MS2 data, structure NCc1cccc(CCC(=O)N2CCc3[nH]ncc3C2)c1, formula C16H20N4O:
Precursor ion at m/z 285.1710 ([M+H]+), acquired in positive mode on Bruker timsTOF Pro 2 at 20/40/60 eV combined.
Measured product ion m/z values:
Abundant [above 30% of base peak]: 122.0717 [C6H8N3+], 268.1448 [C16H18N3O+]
Less abundant [5-30%]: 145.0653 [C10H9O+], 95.0605 [C5H7N2+], 225.1028 [C14H13N2O+], 115.0546 [C9H7+], 105.0698 [C8H9+], 117.0697 [C9H9+], 239.1191 [C15H15N2O+], 91.0542 [C7H7+], 209.1079, 119.0860 [C9H11+]
Low abundance [below 5%]: 197.1086 [C13H13N2+], 183.0924 [C12H11N2+], 285.1727 [C16H21N4O+], 77.0384 [C6H5+]
CCS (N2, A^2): 163.6
